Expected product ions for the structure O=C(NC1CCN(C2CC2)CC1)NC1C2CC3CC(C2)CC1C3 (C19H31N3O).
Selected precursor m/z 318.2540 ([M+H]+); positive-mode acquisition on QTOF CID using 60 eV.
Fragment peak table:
TALL (over 30%) at m/z 124.1128 [C8H14N+],135.1174 [C10H15+].
MEDIUM (5 to 30%) at m/z 96.0816 [C6H10N+],93.0704 [C7H9+],167.1184 [C9H15N2O+],79.0551 [C6H7+],107.0859 [C8H11+],84.0814 [C5H10N+],81.0705 [C6H9+],122.0972 [C8H12N+],82.0656 [C5H8N+].
Collision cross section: 183.8
